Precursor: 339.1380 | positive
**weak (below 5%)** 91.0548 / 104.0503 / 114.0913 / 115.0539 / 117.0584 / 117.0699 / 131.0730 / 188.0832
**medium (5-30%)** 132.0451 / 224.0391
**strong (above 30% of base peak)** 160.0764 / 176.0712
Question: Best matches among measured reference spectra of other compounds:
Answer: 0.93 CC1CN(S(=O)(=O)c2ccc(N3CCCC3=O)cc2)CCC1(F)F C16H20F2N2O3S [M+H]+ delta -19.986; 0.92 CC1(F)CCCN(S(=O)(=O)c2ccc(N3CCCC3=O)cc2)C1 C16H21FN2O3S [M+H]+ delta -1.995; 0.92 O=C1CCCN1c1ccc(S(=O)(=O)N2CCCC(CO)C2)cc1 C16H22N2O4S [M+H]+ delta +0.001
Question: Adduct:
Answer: [M+H]+
Question: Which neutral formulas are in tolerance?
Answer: C16H22N2O4S (+2.1 ppm), C13H20F6O3 (-2.8 ppm), C8H18F4N6O4 (-5.4 ppm), C18H20F2O4 (-6.6 ppm), C22H17F3 (+7.4 ppm); 67 CHNOPSFCl formulas within 10 ppm
Question: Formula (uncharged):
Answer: C16H22N2O4S
Question: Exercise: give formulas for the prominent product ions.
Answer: 224.0391 C10H10NO3S+, 160.0764 C10H10NO+, 132.0451 C8H6NO+, 114.0913 C6H12NO+, 104.0503 C7H6N+
Question: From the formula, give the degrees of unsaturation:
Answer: 7
Question: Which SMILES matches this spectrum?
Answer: CC1CN(S(=O)(=O)c2ccc(N3CCCC3=O)cc2)CC1CO
Question: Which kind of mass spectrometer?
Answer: Bruker timsTOF Pro 2
Question: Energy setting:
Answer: 40 eV
Question: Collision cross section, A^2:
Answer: 179.5
